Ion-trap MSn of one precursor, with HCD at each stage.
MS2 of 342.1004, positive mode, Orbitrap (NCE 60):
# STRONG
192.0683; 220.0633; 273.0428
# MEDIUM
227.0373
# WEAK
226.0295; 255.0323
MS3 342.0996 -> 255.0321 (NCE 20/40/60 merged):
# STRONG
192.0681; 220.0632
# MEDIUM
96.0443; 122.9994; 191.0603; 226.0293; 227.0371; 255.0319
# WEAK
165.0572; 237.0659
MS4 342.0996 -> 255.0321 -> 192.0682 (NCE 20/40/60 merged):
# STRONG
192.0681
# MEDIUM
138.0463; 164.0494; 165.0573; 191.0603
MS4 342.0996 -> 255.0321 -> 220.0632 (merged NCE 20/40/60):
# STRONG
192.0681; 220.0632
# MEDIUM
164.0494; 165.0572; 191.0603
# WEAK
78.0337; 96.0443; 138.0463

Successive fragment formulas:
C18H17ClN3O2+ -(C4H9NO)-> C14H8ClN2O+ -(CClO)-> C13H8N2+
C18H17ClN3O2+ -(C4H9NO)-> C14H8ClN2O+ -(Cl)-> C14H8N2O+
adduct: [M+H]+
formula: C18H16ClN3O2
name: 4-[3-(4-CHLOROPHENYL)IMIDAZO[1,2-A]PYRIDINE-2-CARBONYL]MORPHOLINE
smiles: O=C(c1nc2ccccn2c1-c1ccc(Cl)cc1)N1CCOCC1
